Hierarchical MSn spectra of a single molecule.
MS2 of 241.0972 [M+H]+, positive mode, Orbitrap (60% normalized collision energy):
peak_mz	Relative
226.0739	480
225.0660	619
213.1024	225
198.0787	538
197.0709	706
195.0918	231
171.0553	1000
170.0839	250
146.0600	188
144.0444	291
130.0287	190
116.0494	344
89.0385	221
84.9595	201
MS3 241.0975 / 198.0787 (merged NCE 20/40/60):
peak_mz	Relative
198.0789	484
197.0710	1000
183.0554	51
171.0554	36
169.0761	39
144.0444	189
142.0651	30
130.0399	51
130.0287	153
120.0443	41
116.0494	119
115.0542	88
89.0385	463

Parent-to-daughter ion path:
C14H13N2O2+, minus C2H3O gives C12H10N2O+
{"formula": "C14H12N2O2", "smiles": "CC(C)c1nc2c([nH]1)C(=O)C(=O)c1ccccc1-2"}
